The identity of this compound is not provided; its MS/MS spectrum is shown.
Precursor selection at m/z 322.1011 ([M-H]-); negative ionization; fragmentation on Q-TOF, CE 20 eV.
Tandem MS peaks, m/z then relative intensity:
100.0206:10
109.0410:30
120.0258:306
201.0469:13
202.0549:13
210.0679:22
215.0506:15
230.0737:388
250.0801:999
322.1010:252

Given [M-H]-, one obtains M = 322.1011 + 1.0073 = 323.1084 Da.
Formula: C15H15F2N3O3, +0.7 ppm, RDBE 9 (one of 56 candidates at 10 ppm).
Product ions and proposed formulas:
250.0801 C12H10F2N3O-, loss of C3H4O2
230.0737 C12H9FN3O-, loss of C3H5FO2
120.0258 C7H3FN-, loss of C8H11FN2O3
109.0410 C5H5N2O-, loss of C10H9F2NO2
Fragment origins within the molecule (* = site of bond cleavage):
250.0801 *N(Cc1cccc(F)c1F)C(=O)c1cnn(C)c1
109.0410 *C(=O)c1cnn(C)c1
Our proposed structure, Cn1cc(C(=O)N(CCC(=O)O)Cc2cccc(F)c2F)cn1, matches the formula C15H15F2N3O3.
